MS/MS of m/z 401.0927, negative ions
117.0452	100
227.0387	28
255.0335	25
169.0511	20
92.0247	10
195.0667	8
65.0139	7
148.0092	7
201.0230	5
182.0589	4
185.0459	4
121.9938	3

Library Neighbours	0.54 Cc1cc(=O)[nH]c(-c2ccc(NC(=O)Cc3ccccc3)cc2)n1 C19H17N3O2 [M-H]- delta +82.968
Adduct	[M-H]-
Candidate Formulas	C14H14F4N8S (+0.4 ppm), C15H22ClF3N2O3S (+2.0 ppm), C19H14N8OS (-2.9 ppm); 106 CHNOPSFCl formulas within 5 ppm
Formula	C19H14N8OS
Rdbe	17
Smiles	O=c1cc(CSc2nnnn2-c2ccccc2)nc2nc(-c3ccccc3)[nH]n12
Instrument	Orbitrap ID-X
Collision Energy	NCE 60%
